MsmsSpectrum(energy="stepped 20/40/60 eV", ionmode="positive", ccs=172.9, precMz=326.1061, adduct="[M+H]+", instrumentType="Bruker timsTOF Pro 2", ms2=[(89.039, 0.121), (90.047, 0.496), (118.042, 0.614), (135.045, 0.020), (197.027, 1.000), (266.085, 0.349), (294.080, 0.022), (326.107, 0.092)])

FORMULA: C15H19NO5S
SMILES: COC(=O)C1CCCN1C(=O)c1cccc(CS(C)(=O)=O)c1
